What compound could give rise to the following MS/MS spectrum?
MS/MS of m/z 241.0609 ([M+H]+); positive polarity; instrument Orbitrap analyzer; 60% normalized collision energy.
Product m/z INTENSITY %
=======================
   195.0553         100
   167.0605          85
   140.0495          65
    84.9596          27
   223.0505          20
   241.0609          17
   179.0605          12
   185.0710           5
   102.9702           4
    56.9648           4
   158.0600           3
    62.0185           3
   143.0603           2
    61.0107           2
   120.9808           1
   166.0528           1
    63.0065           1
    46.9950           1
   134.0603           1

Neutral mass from [M+H]+: 241.0609 - 1.0073 = 240.0536 Da.
Got 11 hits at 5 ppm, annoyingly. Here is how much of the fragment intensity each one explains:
C13H8N2O3 +0.5 ppm, 87%
C5H10ClFN6O2 -0.6 ppm, 39%
C11H10F2N2S +1.4 ppm, 22%
C7H9N6O2P +4.8 ppm, 45%
With C13H8N2O3, the peak at m/z 223.0505 becomes C13H7N2O2+; with C7H9N6O2P it stays unassigned.
The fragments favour C13H8N2O3 (+0.5 ppm; RDBE 11).
Here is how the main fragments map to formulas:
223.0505 C13H7N2O2+, loss of water (H2O)
195.0553 C12H7N2O+, loss of formic acid (or H2O + CO) (CH2O2)
179.0605 C12H7N2+, loss of CH2O3
167.0605 C11H7N2+, loss of C2H2O3
Interpreted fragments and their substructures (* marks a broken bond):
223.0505 *C(=O)c1c[nH]c2c(ccc3cccnc32)c1=O
195.0553 *c1c[nH]c2c(ccc3cccnc32)c1=O
Matched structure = 1,4-DPCA, C13H8N2O3, O=C(O)c1c[nH]c2c(ccc3cccnc32)c1=O
